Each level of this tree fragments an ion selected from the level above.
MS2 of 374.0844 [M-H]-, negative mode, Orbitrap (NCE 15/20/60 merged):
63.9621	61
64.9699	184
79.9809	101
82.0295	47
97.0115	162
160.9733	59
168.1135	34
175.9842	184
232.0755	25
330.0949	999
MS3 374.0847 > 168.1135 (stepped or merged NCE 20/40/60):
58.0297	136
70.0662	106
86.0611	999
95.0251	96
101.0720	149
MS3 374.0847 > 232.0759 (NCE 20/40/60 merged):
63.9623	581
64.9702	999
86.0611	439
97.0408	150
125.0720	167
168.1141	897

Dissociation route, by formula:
C14H20N3O5S2- -(C6H6O4S2)-> C8H14N3O-
C14H20N3O5S2- -(C6H6O2S)-> C8H14N3O3S-
1. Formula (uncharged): C14H21N3O5S2
2. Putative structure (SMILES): CCNC(=O)CN1CCN(S(=O)(=O)c2cc(C(=O)O)sc2C)CC1
